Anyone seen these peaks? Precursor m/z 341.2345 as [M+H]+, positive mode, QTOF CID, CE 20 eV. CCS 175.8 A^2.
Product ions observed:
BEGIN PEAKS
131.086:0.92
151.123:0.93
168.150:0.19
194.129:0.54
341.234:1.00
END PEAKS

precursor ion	C20H29N4O+
formula	C20H28N4O
rdbe	9
smiles	c1cc(CNC(=O)NC(C)Cc2c(C)nn(C)c2C)ccc1C1CC1
